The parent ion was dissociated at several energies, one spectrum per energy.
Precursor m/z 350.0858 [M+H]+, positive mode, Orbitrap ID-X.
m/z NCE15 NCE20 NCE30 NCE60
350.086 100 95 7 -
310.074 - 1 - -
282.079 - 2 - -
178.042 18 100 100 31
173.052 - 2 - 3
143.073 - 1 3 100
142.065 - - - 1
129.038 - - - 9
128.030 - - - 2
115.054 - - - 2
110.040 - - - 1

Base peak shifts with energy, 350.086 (C17H15ClF2N3O+) first, then 143.073 (C10H9N+) at the top of the ramp.
fragments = 178.042 C10H9ClN+, 143.073 C10H9N+
formula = C17H14ClF2N3O
smiles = O=C(NCCc1c[nH]c2ccc(Cl)cc12)C(F)(F)c1cccnc1
name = N-[2-(5-chloro-1H-indol-3-yl)ethyl]-2,2-difluoro-2-(pyridin-3-yl)acetamide
